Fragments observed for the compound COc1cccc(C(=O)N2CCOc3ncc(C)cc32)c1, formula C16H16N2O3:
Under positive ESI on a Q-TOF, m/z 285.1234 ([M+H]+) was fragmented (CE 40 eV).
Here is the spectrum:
m/z (Th): 77.0387 79.0543 92.0259 107.0496 123.0686 135.0446 149.0715 150.0782
Int.: 40 5 14 81 4 100 3 3
Collision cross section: 167.4
